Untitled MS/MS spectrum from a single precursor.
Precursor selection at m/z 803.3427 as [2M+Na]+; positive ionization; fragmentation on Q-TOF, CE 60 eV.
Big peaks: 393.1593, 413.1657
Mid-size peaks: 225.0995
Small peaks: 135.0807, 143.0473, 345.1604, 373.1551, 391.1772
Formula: C21H24F2N2O3
Smiles: CC(NC(=O)N1CCC(c2ccc(O)cc2)CC1)c1cccc(OC(F)F)c1
